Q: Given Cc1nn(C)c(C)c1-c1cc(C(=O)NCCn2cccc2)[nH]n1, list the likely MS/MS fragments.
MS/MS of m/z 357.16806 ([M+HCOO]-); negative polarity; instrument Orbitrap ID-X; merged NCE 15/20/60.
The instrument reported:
mz,intensity
66.03426,22
134.07150,3
175.09790,7
244.11920,2
311.16257,100
